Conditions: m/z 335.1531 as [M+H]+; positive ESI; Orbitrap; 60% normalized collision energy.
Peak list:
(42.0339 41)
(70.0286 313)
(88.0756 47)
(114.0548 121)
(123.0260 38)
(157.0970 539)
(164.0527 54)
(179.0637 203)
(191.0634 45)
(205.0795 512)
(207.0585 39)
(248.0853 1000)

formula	C16H22N4O2S
fragments	248.0853 C12H14N3OS+; 205.0795 C11H13N2S+; 179.0637 C9H11N2S+; 157.0970 C7H13N2O2+; 70.0286 C3H4NO+
smiles	C1COCCN1C(=O)NCCn1nc(C)c(-c2ccsc2)c1C
